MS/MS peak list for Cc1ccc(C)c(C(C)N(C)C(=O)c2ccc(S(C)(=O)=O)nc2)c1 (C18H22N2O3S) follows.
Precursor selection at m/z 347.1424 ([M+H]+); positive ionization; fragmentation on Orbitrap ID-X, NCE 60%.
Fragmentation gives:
mass=58.029;height=67 [C2H4NO+] mass=78.034;height=36 [C5H4N+] mass=105.070;height=33 [C8H9+] mass=122.023;height=100 mass=131.085;height=21 [C10H11+] mass=133.101;height=69 [C10H13+] mass=151.050;height=21 mass=153.066;height=69
